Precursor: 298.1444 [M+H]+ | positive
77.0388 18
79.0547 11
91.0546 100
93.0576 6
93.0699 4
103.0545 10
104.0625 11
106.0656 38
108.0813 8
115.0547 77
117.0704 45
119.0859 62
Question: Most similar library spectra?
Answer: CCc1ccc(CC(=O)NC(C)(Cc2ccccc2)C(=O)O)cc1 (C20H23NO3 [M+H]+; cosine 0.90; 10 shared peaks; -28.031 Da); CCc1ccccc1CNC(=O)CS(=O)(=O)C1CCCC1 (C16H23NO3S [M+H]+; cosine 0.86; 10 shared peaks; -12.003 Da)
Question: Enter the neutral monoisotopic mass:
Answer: 297.1365
Question: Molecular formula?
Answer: C18H19NO3
Question: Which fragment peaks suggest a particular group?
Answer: 91.0546 = benzyl/tropylium; 77.0388 = phenyl
Question: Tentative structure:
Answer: Cc1ccc(C)c(CC(=O)Nc2cccc(CC(=O)O)c2)c1
Question: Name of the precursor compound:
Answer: 2-{3-[2-(2,5-dimethylphenyl)acetamido]phenyl}acetic acid
Question: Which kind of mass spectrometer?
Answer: Bruker timsTOF Pro 2
Question: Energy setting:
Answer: 60 eV
Question: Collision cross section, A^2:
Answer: 171.8
